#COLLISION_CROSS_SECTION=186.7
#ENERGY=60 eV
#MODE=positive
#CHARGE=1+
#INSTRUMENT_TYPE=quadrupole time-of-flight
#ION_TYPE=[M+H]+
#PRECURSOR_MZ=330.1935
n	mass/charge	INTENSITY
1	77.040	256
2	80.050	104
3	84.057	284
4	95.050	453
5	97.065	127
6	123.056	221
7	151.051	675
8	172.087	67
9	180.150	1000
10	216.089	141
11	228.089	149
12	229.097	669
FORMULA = C17H23N5O2
SMILES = Cc1n[nH]c(=O)c(C(=O)Nc2cc(CC3CCCCC3)n[nH]2)c1C
